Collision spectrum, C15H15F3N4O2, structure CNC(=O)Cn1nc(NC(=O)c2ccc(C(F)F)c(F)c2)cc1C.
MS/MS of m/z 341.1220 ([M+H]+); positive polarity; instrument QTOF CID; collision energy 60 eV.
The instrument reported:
# >30%
145.0263 [C7H4F3+],173.0211 [C8H4F3O+]
# 5-30%
109.0451 [C7H6F+],252.0743 [C12H9F3N3+]
# <5%
95.0295 [C6H4F+],111.0556,125.0201 [C7H3F2+],159.0418,172.0374 [C8H5F3N+]
CCS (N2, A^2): 182.3
